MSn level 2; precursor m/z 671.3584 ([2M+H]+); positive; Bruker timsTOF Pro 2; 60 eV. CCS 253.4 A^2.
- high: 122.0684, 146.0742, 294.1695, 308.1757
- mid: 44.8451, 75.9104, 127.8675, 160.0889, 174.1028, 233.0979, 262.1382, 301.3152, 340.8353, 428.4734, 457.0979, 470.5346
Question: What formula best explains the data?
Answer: C19H21N5O
Question: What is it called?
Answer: 2-methyl-4-[1-(4-methylphenyl)-1H-1,2,3,4-tetrazol-5-yl]-2-phenylmorpholine
Question: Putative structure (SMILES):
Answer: Cc1ccc(-n2nnnc2N2CCOC(C)(c3ccccc3)C2)cc1
